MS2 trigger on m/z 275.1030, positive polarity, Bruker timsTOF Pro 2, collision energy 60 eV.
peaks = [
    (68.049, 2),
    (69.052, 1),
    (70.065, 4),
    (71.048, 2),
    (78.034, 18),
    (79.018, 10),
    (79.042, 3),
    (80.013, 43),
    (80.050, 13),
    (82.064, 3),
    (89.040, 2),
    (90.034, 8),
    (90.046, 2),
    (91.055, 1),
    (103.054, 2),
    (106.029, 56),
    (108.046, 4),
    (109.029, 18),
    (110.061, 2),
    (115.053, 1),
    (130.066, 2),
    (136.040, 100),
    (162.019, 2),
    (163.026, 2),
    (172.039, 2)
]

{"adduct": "[M+H]+", "neutral_mass": "274.0954", "formula": "C14H14N2O4", "fragments": "136.040 C7H6NO2+; 106.029 C6H4NO+; 80.013 C4H2NO+", "smiles": "Cc1noc(C)c1CC(=O)Nc1ccc2c(c1)OCO2"}
